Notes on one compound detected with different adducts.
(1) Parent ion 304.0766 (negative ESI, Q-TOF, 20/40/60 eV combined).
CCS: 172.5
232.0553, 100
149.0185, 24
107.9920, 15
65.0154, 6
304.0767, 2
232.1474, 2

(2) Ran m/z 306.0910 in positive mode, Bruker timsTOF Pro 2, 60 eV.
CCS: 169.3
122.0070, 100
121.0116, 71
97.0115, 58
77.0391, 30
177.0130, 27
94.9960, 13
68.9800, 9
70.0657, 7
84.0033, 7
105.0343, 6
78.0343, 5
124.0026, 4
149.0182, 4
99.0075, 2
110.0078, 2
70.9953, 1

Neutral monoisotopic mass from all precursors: 305.0839 from 304.0766 as [M-H]-, 305.0837 from 306.0910 as [M+H]+.
Question: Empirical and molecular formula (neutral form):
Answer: C14H15N3O3S
Question: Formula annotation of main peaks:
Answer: from the [M+H]+ precursor, 177.0130 C8H5N2OS+, 149.0182 C7H5N2S+, 84.0033 C4H4S+, 78.0343 C5H4N+, 70.0657 C4H8N+
Question: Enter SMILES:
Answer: O=C(O)CCN(C(=O)c1cc(-c2cccs2)[nH]n1)C1CC1
